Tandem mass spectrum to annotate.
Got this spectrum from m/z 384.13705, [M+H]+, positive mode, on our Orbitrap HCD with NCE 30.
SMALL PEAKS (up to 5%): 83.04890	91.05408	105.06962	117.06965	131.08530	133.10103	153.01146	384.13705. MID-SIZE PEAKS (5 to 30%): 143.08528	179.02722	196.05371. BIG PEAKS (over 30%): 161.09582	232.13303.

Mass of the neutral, [M+H]+ basis: 384.13705 - 1.0073 = 383.1298 Da
At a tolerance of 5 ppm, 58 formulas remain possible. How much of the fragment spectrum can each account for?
C10H19F2N9O3S -0.5 ppm, 100%
C15H22ClN7OS +0.7 ppm, 100%
C14H22N7O2PS +1.2 ppm, 100%
C20H21N3O3S -1.5 ppm, 100%
C13H21N9OS2 -3.3 ppm, 100%
The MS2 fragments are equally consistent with C20H21N3O3S and with C13H21N9OS2; C20H21N3O3S is the formula (-1.5 ppm, RDBE 12).
Assign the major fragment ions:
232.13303 C14H18NO2+, loss of C6H4N2OS
196.05371 C8H10N3OS+, loss of C12H12O2
179.02722 C8H7N2OS+, loss of C12H15NO2
161.09582 C11H13O+, loss of C9H9N3O2S
143.08528 C11H11+, loss of C9H11N3O3S
117.06965 C9H9+, loss of C11H13N3O3S
91.05408 C7H7+, loss of C13H15N3O3S
Interpreted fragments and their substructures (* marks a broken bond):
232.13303 *CCNC(=O)C1(c2ccccc2)CCOCC1
196.05371 *NCCn1cnc2ccsc2c1=O
179.02722 *CCn1cnc2ccsc2c1=O
161.09582 *C1(c2ccccc2)CCOCC1
Our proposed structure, O=C(NCCn1cnc2ccsc2c1=O)C1(c2ccccc2)CCOCC1, matches the formula C20H21N3O3S.
